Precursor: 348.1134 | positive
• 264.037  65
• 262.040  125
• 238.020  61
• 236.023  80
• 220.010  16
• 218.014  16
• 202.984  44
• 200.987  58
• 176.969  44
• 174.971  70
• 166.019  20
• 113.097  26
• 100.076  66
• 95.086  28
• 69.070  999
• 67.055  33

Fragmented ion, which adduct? [M+H]+
Molecular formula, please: C16H23Cl2NO3
Which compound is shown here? 1-(2,3-dichlorophenoxy)-3-[(2,6-dimethyloxan-4-yl)amino]propan-2-ol
Output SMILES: Clc1cccc(OCC(O)CNC2CC(C)OC(C)C2)c1Cl
MS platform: Bruker timsTOF Pro 2
CE: 40 eV
CCS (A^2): 182.4
